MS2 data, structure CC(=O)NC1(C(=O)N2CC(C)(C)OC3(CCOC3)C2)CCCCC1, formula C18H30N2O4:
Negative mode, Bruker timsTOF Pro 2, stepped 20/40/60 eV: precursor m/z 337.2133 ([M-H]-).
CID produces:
peak 337.2140 / 100 [C18H29N2O4-]
peak 166.0868 / 71 [C9H12NO2-]
peak 170.1176 / 41 [C9H16NO2-]
peak 85.0293 / 41 [C4H5O2-]
peak 142.0870 / 24 [C7H12NO2-]
peak 122.0967 / 22 [C8H12N-]
peak 184.0981 / 20 [C9H14NO3-]
peak 112.0761 / 3 [C6H10NO-]
